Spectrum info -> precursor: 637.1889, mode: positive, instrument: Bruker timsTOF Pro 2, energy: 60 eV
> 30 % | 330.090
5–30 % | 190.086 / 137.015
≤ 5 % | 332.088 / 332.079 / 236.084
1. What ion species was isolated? [2M+Na]+
2. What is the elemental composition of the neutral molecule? C14H17N3O3S
3. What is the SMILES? COc1ccc(CNC(=O)NCc2cscn2)cc1OC
4. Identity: 1-[(3,4-dimethoxyphenyl)methyl]-3-[(1,3-thiazol-4-yl)methyl]urea
